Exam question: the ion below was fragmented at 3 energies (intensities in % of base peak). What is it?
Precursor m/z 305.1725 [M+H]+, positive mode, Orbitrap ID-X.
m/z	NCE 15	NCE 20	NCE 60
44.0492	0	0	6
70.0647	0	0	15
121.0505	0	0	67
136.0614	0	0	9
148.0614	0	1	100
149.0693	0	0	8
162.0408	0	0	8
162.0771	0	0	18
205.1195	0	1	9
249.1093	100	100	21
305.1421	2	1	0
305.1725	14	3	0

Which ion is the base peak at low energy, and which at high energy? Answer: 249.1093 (C10H13N6O2+) and 148.0614 (C6H6N5+), respectively.
1. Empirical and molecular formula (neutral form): C14H20N6O2
2. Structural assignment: CN(C(=O)OC(C)(C)C)C1CN(c2ccc3nncn3n2)C1
